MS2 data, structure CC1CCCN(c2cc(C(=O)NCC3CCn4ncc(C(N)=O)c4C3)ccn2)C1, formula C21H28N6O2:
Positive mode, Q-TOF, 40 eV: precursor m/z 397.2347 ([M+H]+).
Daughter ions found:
masses = [131.0608, 146.0969, 148.1125, 161.0712, 173.1076, 175.1233, 201.1026, 312.1460, 338.1622, 352.1774, 352.2124, 380.2085];
heights = [3, 7, 3, 3, 63, 7, 26, 7, 5, 4, 3, 100];
Collision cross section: 198.5
